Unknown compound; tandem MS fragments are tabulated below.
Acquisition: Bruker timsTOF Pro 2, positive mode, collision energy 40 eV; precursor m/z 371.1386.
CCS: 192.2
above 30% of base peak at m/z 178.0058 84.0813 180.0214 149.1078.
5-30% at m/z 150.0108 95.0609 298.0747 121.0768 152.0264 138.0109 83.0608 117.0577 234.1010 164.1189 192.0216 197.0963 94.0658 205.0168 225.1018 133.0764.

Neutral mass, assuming [M+H]+: 371.1386 - 1.0073 = 370.1313 Da.
Accurate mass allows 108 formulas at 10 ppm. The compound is C18H19ClN6O (+1.2 ppm, 12 rings plus double bonds).
Key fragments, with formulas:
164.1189 C9H14N3+, loss of C9H6ClN3O
149.1078 C9H13N2+, loss of C9H7ClN4O
133.0764 C8H9N2+, loss of C10H11ClN4O
121.0768 C7H9N2+, loss of C11H11ClN4O
117.0577 C8H7N+, loss of C10H13ClN5O
95.0609 C5H7N2+, loss of C13H13ClN4O
94.0658 C6H8N+, loss of C12H12ClN5O
84.0813 C5H10N+, loss of C13H10ClN5O; tetrahydropyridinium (piperidine type)
83.0608 C4H7N2+, loss of C14H13ClN4O
Rough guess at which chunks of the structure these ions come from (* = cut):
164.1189 *N1CCCCC1c1ccnn1C
149.1078 *CCCCC(*)c1ccnn1C
133.0764 *CCCC(*)c1ccnn1C
121.0768 *CCC(*)c1ccnn1C
Note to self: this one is Cn1nccc1C1CCCCN1C(=O)c1cn(-c2ccccc2Cl)nn1, C18H19ClN6O.
